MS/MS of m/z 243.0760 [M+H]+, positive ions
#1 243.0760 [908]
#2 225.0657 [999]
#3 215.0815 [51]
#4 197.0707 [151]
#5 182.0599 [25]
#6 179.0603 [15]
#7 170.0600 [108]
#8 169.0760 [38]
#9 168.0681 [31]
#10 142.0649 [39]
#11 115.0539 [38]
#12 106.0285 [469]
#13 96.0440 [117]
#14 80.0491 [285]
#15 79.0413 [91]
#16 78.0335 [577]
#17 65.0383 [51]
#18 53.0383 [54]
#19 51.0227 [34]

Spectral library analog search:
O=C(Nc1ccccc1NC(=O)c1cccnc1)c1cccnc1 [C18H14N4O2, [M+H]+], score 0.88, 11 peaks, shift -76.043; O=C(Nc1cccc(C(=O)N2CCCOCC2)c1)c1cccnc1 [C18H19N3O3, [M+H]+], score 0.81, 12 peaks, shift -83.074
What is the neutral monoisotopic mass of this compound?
242.0691
Which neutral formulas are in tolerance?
C9H14F3O2P (+1.5 ppm), C13H10N2O3 (-1.7 ppm), C8H11ClN6O (+1.8 ppm), C7H11N6O2P (+2.5 ppm), C5H12ClFN6O2 (-2.9 ppm); 9 CHNOPSFCl formulas within 5 ppm
Empirical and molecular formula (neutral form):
C13H10N2O3
What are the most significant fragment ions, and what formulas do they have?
225.0657 C13H9N2O2+; 215.0815 C12H11N2O2+; 197.0707 C12H9N2O+; 169.0760 C11H9N2+; 106.0285 C6H4NO+; 80.0491 C5H6N+; 79.0413 C5H5N+; 78.0335 C5H4N+
Which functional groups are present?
carboxylic acid; amide; benzene ring; pyridine
Inferred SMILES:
O=C(O)c1cccc(NC(=O)c2cccnc2)c1
Name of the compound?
3-[(pyridin-3-ylcarbonyl)amino]benzoic acid
Which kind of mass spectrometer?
Orbitrap ID-X
Collision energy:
merged NCE 20/30/60
